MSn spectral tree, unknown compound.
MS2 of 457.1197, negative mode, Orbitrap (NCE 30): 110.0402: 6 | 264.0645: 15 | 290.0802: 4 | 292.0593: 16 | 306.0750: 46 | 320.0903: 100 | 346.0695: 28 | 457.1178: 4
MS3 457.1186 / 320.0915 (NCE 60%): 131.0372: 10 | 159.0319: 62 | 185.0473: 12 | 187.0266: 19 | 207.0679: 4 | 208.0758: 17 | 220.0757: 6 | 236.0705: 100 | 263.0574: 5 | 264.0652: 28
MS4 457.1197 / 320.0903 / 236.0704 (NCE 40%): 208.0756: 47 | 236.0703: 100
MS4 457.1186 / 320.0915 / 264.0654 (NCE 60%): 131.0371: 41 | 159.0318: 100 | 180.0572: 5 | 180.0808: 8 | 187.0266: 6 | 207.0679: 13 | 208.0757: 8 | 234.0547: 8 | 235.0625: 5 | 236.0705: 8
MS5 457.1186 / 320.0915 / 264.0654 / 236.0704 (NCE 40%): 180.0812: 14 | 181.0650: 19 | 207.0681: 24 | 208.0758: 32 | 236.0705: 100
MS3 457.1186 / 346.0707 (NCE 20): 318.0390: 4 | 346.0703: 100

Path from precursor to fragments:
C26H18FN2O5-, minus C7H4FNO gives C19H14NO4-, minus C3H4O gives C16H10NO3-, minus CO gives C15H10NO2-
C26H18FN2O5-, minus C6H6FN gives C20H12NO5-
- The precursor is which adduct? [M-H]-
- Based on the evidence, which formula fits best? C26H19FN2O5
- Suggested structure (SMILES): O=C(Cn1cc(C(=O)c2ccccc2)c(=O)c2cc3c(cc21)OCCO3)Nc1ccc(F)cc1
